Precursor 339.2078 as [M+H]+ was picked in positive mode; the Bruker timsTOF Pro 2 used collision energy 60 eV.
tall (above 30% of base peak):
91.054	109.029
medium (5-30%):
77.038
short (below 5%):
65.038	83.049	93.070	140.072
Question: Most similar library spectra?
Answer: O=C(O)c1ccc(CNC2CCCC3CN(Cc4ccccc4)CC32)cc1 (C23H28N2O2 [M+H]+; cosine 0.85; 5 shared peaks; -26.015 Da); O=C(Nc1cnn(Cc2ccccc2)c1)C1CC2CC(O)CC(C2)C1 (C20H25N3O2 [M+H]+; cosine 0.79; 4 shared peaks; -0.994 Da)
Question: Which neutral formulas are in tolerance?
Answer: C16H29F3N2S (+0.5 ppm), C19H31O3P (-1.6 ppm), C21H26N2O2 (+3.2 ppm), C16H26F4N2O (+7.1 ppm); 28 CHNOPSFCl formulas within 10 ppm
Question: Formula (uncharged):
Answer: C21H26N2O2
Question: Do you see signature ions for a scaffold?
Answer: 91.054 = benzyl/tropylium, 77.038 = phenyl
Question: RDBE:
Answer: 10
Question: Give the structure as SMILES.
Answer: Cc1occc1C(=O)N(C)C1CC2CCC(C1)N2Cc1ccccc1
